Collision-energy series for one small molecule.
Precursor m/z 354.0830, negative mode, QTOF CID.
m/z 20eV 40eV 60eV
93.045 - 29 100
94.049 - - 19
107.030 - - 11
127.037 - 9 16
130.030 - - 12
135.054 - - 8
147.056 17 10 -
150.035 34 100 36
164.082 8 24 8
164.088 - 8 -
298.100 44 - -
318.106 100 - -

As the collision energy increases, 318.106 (C16H14F2N3O2-) gives way to 93.045 (C5H5N2-) as the dominant ion.
What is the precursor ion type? [M+Cl]-. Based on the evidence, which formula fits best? C16H15F2N3O2. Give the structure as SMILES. O=C(Cc1c(F)cccc1F)NCCC(=O)Nc1ccncc1.
